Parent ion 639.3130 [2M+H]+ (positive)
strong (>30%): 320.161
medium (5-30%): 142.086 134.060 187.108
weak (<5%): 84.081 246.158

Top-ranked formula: C16H21N3O4
Propose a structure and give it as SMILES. C(C(=O)O)N1CCCCC(NC(=O)Cc2cnccc2C)C1=O
Instrument: Bruker timsTOF Pro 2
Which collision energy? stepped 20/40/60 eV
CCS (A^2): 237.0
